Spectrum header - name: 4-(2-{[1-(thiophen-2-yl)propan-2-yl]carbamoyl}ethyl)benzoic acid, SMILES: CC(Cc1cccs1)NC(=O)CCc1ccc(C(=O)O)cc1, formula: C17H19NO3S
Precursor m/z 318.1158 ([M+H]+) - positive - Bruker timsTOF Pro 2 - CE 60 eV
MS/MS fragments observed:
large, 30-100%: 97.011
medium, 5-30%: 77.039 91.055 103.055 105.071 107.050 125.043
small, 0-5%: 79.055 81.071 110.019 131.050 135.045
